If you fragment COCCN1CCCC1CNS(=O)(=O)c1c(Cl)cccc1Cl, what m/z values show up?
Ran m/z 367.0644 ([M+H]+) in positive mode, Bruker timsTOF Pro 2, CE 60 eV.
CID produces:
69.058 7 C4H7N+
70.065 28 C4H8N+
80.050 10 C5H6N+
82.065 41 C5H8N+
84.081 70 C5H10N+
88.076 10 C4H10NO+
94.067 6 C6H8N+
96.081 47 C6H10N+
98.096 12 C6H12N+
108.985 8
110.097 31 C7H12N+
111.092 8 C6H11N2+
114.092 12 C6H12NO+
125.108 6 C7H13N2+
128.108 100 C7H14NO+
142.123 15 C8H16NO+
144.962 25
160.956 17
